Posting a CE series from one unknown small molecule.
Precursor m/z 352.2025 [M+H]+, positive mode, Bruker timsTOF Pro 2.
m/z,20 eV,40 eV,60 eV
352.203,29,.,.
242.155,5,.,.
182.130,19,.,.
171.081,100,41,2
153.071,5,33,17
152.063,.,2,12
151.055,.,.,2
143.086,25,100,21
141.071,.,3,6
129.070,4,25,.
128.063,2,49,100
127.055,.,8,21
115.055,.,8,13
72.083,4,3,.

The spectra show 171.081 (C12H11O+) as the strongest signal at low energy, with 128.063 (C10H8+) taking its place at high energy.
fragments: 182.130 C9H16N3O+; 171.081 C12H11O+; 153.071 C12H9+; 152.063 C12H8+; 143.086 C11H11+; 129.070 C10H9+; 128.063 C10H8+; 127.055 C10H7+
formula: C21H25N3O2
smiles: CC(C)C(NC(=O)C1CC12CCc1ccccc12)c1nc(C2CC2)no1
